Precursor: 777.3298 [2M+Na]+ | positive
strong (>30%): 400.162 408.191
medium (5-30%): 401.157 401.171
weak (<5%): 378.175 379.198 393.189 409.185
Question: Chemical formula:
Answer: C20H22F3N3O
Question: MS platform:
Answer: Bruker timsTOF Pro 2
Question: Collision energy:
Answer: 20/40/60 eV combined
